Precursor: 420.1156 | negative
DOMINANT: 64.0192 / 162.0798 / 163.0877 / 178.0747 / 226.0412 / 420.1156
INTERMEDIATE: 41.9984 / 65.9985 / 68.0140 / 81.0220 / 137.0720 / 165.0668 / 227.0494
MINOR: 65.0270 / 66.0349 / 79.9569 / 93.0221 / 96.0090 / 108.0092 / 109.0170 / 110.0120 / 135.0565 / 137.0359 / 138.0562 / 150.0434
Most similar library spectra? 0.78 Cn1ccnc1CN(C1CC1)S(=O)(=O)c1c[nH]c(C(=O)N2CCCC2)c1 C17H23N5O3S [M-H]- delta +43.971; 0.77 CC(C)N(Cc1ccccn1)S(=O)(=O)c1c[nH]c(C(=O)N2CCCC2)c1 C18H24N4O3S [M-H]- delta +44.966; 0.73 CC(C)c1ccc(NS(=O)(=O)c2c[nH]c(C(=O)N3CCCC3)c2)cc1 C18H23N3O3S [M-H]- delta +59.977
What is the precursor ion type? [M-H]-
Neutral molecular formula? C20H24ClN3O3S
For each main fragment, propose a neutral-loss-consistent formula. 227.0494 C9H11N2O3S-; 163.0877 C9H11N2O-; 137.0720 C7H9N2O-; 68.0140 C3H2NO-; 66.0349 C4H4N-; 65.0270 C4H3N-; 64.0192 C4H2N-; 41.9984 CNO-
Telltale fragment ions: 41.9984 = cyanate
2D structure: O=C(c1cc(S(=O)(=O)N2CCCC2Cc2ccccc2Cl)c[nH]1)N1CCCC1
Instrument: Orbitrap ID-X, MSn scans merged into one pseudo-MS2
Energy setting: stepped or merged NCE 20/40/45/60
